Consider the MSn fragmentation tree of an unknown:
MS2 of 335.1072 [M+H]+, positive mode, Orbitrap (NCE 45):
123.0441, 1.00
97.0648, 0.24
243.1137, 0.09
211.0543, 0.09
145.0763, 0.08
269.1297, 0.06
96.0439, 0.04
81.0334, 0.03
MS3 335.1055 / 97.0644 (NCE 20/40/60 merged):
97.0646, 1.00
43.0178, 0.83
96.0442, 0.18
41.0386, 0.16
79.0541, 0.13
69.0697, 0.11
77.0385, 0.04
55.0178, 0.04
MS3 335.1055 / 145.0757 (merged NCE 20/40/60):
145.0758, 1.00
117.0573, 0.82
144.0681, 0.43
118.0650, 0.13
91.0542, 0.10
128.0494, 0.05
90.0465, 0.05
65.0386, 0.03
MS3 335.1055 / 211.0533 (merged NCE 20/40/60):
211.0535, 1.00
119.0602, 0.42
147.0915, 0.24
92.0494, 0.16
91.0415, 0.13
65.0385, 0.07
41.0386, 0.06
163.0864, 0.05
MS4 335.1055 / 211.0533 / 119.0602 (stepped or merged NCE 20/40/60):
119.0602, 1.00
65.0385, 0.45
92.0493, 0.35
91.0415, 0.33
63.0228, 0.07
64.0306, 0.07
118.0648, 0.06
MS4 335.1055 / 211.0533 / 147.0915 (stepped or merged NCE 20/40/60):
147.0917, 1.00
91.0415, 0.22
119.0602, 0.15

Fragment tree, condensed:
C16H19N2O4S+, minus C10H10N2O3S gives C6H9O+
C16H19N2O4S+, minus C7H10O4S gives C9H9N2+
C16H19N2O4S+, minus C7H8O2 gives C9H11N2O2S+, minus C2H4O2S gives C7H7N2+
C16H19N2O4S+, minus C7H8O2 gives C9H11N2O2S+, minus O2S gives C9H11N2+
{"formula": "C16H18N2O4S", "smiles": "Cc1cc(C(=O)Nc2ccc(N3CCCS3(=O)=O)cc2)c(C)o1"}
